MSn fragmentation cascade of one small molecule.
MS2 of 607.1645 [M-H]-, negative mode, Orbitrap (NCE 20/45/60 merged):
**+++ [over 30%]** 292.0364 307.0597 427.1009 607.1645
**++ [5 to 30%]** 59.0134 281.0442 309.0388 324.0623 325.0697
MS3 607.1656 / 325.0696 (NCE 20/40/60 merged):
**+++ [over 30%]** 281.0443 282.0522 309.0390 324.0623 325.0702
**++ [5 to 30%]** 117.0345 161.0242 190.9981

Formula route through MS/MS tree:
C28H31O15-, minus C10H18O9 gives C18H13O6-
Question: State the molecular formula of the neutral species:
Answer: C28H32O15
Question: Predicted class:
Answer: Flavonoids / Flavonoid glycosides
Question: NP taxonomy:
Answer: Shikimates and Phenylpropanoids > Flavonoids > Flavones
Question: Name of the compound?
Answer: Spinosin
Question: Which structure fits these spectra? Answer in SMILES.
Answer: COc1cc2oc(-c3ccc(O)cc3)cc(=O)c2c(O)c1C1OC(CO)C(O)C(O)C1OC1OC(CO)C(O)C(O)C1O
Question: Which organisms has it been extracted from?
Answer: Ziziphus jujuba, Ziziphus spina-christi
